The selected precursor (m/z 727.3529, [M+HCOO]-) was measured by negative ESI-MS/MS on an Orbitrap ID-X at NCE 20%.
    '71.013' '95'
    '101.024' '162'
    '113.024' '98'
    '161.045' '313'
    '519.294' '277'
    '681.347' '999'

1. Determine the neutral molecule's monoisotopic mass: 682.3564
2. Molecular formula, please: C35H54O13
3. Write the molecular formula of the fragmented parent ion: C36H55O15-
4. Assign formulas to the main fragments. 681.347 C35H53O13-, 519.294 C29H43O8-, 161.045 C6H9O5-, 113.024 C5H5O3-, 101.024 C4H5O3-
5. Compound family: Lipids and lipid-like molecules > Steroids and steroid derivatives > Steroid lactones
6. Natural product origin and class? Terpenoids / Steroids
7. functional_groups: lactone; alcohol; glycoside; steroid-type tetracycle
8. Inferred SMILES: CC1OC(OC2CCC3(C)C(CCC4C3CCC3(C)C(C5=CC(=O)OC5)CCC43O)C2)C(OC2OC(CO)C(O)C(O)C2O)C(O)C1O
9. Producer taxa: Digitalis lanata
